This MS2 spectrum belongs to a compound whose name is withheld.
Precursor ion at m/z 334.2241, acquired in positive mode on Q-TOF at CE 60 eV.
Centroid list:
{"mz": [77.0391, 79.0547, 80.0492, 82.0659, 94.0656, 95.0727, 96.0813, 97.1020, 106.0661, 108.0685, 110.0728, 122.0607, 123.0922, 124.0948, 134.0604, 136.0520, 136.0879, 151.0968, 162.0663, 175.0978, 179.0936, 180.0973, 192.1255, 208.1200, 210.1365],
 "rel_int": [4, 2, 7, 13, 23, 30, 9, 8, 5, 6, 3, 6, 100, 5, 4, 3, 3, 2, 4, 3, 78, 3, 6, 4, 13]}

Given [M+H]+, one obtains M = 334.2241 - 1.0073 = 333.2168 Da.
Even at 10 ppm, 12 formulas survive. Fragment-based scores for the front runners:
C17H27N5O2 +1.0 ppm, 97%
C15H32N3O3P -3.9 ppm, 90%
C15H26F3N5 +8.4 ppm, 92%
m/z 136.0520: C6H6N3O+ (C17H27N5O2); unassigned (C15H26F3N5).
Final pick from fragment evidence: C17H27N5O2, at +1.0 ppm, RDBE 7.
The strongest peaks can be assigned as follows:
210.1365 C9H16N5O+, loss of C8H12O
179.0936 C8H11N4O+, loss of C9H17NO
95.0727 C6H9N+, loss of C11H19N4O2
94.0656 C6H8N+, loss of C11H20N4O2
82.0659 C5H8N+, loss of C12H20N4O2
Substructure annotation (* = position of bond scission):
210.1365 *N1CCC(c2n[nH]c(C(=O)NC)n2)CC1
82.0659 *C1CCN(*)CC1
Structure: CNC(=O)c1nc(C2CCN(C(=O)C3CCC(C)(C)C3)CC2)n[nH]1 (C17H27N5O2).
